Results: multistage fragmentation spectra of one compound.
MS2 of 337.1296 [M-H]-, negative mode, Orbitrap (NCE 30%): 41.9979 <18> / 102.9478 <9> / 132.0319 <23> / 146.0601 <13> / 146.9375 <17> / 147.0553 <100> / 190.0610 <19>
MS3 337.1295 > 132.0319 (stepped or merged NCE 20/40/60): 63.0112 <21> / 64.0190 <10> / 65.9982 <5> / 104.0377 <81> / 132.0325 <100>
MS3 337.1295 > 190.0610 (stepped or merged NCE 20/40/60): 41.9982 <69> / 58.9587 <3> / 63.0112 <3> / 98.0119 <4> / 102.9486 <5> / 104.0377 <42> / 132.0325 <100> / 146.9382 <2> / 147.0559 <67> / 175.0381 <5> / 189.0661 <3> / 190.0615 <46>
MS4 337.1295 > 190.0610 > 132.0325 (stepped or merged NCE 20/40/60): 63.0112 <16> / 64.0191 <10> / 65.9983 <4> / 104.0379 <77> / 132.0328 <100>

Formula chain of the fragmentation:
C18H17N4O3- -(C11H13N2O2)-> C7H4N2O-
C18H17N4O3- -(C9H9NO)-> C9H8N3O2- -(C2H4NO)-> C7H4N2O-
formula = C18H18N4O3
smiles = COc1ccn2ncc(C(=O)NC(Cc3ccccc3)C(N)=O)c2c1
